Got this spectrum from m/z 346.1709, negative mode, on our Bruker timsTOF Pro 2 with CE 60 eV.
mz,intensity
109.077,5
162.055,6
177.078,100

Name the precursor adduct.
[M-H]-
Formula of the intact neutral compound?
C17H25N5OS
Annotate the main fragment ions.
109.077 C6H9N2-
Assigned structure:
CCc1cc(C(=O)Nc2nc(CN3CCCCCC3)cs2)n(C)n1
